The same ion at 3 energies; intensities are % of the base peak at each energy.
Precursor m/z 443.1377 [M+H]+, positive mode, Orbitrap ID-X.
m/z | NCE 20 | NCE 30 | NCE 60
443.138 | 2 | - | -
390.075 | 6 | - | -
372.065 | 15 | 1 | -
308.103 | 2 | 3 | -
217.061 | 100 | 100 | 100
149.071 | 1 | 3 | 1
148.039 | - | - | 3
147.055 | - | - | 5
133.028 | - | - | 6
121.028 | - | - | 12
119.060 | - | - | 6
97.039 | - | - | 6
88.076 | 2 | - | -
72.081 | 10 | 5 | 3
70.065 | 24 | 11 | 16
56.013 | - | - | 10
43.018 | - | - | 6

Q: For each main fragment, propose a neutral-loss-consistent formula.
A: 372.065 C17H14N3O5S+; 217.061 C11H9N2O3+; 121.028 C7H5O2+; 72.081 C4H10N+; 70.065 C4H8N+
Q: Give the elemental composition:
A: C21H22N4O5S
Q: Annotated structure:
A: Cc1nc(COc2ccc(C(=O)Nc3ccc(S(=O)(=O)N(C)C4CC4)cc3)cc2)no1
